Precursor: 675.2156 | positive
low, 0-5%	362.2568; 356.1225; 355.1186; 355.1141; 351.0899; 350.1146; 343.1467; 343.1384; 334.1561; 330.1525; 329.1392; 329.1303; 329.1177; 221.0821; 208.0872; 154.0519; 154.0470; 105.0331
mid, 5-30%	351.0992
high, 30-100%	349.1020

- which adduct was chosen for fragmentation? [2M+Na]+
- exact_mass_neutral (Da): 326.1123
- Neutral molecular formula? C15H22N2O2S2
- Functional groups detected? urea; thioether; morpholine; thiophene
- Write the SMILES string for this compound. CSC1CCC(NC(=O)N2CCOC(c3cccs3)C2)C1
- Instrument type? Bruker timsTOF Pro 2
- Collision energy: stepped 20/40/60 eV
- Collision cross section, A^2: 252.7
